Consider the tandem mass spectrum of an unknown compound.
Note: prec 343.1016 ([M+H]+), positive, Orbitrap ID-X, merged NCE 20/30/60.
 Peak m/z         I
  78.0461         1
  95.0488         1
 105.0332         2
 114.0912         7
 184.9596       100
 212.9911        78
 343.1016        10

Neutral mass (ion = [M+H]+): 343.1016 - 1.0073 = 342.0943 Da.
Elemental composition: C15H23BrN2O2, +0.1 ppm, RDBE 5.
What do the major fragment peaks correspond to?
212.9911 C9H10BrO+, loss of C6H14N2O
184.9596 C7H6BrO+, loss of C8H18N2O
114.0912 C6H12NO+, loss of C9H12BrNO
Best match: N-(3-bromo-4-ethoxybenzyl)-2-(morpholin-4-yl)ethanamine (C15H23BrN2O2), SMILES C1COCCN1CCNCc1ccc(OCC)c(Br)c1
